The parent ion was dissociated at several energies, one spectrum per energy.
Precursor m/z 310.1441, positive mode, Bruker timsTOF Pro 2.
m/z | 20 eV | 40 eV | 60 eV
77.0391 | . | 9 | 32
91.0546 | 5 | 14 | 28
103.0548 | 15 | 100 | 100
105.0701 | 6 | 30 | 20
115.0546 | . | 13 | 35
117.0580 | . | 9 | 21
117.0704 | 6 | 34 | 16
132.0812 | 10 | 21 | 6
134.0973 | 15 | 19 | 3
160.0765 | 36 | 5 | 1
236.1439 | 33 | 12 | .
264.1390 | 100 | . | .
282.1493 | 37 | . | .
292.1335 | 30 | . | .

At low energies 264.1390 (C18H18NO+) dominates the spectrum; 103.0548 (C8H7+) does so at high energies.
1. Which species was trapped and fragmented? [M+H]+
2. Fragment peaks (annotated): 292.1335 C19H18NO2+; 282.1493 C18H20NO2+; 264.1390 C18H18NO+; 236.1439 C17H18N+; 160.0765 C10H10NO+; 134.0973 C9H12N+; 132.0812 C9H10N+; 117.0704 C9H9+
3. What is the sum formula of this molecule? C19H19NO3
4. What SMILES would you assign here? c1ccccc1C(C)(CNC(=O)C1Cc2ccccc21)C(=O)O
